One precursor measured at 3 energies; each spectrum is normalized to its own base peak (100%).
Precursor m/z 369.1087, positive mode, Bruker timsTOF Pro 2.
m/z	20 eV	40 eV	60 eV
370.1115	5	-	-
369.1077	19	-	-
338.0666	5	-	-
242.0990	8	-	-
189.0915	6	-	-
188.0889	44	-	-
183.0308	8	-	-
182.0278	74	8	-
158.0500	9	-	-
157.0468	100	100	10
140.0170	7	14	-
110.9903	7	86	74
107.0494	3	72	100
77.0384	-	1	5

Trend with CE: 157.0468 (C8H7F2O+) dominant early, 107.0494 (C7H7O+) dominant late.
Q: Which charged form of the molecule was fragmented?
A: [M+H]+
Q: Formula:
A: C17H18F2N2O3S
Q: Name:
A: N-{[4-(difluoromethoxy)phenyl]methyl}-N-methyl-3-[(thiophen-3-yl)formamido]propanamide
Q: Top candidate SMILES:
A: CN(Cc1ccc(OC(F)F)cc1)C(=O)CCNC(=O)c1ccsc1
